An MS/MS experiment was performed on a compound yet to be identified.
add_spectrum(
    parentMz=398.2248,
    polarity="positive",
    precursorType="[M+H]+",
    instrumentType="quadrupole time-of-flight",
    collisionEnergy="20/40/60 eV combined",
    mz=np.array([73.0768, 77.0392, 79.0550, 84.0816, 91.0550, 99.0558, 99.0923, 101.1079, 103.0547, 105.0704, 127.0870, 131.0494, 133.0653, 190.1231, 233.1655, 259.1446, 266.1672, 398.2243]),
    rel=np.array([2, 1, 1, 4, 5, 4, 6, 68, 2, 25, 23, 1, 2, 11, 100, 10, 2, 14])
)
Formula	C23H28FN3O2
Smiles	O=C(NCCc1ccc(F)cc1)N1CCCN(C(=O)CCc2ccccc2)CC1
